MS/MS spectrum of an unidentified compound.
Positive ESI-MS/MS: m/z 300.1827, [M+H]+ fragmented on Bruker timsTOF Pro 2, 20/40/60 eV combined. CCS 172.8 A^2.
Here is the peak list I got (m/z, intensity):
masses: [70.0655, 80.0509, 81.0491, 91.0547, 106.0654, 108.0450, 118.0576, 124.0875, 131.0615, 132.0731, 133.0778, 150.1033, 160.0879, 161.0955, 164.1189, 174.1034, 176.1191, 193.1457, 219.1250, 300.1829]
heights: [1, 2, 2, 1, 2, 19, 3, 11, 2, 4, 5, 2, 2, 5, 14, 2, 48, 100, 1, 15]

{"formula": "C16H21N5O", "smiles": "Cc1c[nH]cc1C(=O)N1CCCC1c1ccc(N(C)C)nn1"}
